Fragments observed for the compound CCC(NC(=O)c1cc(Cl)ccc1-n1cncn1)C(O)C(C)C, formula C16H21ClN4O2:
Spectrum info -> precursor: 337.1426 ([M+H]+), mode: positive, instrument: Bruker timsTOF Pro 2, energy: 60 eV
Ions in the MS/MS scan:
123.0001  8
123.9955  100
151.9903  6
179.0012  7
206.0122  21
